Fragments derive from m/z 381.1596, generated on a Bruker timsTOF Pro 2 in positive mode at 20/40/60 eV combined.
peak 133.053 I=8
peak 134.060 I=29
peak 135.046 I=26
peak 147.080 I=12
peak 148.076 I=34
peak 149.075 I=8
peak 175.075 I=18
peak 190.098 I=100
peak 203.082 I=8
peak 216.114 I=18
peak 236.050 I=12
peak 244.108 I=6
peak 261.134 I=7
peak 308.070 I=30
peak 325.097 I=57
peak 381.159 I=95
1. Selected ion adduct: [M+H]+
2. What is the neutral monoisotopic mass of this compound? 380.1518
3. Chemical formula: C17H24N4O4S
4. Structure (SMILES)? COc1ccc(-c2nnc(S(=O)(=O)C(C)C(=O)NC(C)(C)C)n2C)cc1
5. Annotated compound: N-tert-butyl-2-{[5-(4-methoxyphenyl)-4-methyl-4H-1,2,4-triazol-3-yl]sulfonyl}propanamide
